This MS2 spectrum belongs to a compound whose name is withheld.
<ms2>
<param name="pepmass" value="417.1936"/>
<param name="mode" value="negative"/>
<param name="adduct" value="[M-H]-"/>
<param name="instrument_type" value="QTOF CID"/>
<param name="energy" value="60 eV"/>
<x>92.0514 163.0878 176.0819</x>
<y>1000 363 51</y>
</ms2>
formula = C24H26N4O3
smiles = CN(CC(=O)Nc1ccccc1)C(=O)C1CCOC1c1cnn(Cc2ccccc2)c1
